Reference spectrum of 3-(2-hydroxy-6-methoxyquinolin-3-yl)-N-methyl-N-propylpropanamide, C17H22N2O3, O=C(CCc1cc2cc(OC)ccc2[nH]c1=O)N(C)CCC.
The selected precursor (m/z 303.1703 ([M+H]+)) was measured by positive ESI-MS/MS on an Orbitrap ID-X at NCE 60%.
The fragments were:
#m/z	Abund	annotation
202.0862	999	C12H12NO2+
188.0706	751	C11H10NO2+
184.0756	244	C12H10NO+
160.0756	132	C10H10NO+
169.0521	92	C11H7NO+
74.0963	70	C4H12N+
230.0813	50	C13H12NO3+
187.0627	24	C11H9NO2+
139.0552	22
141.0573	20	C10H7N+
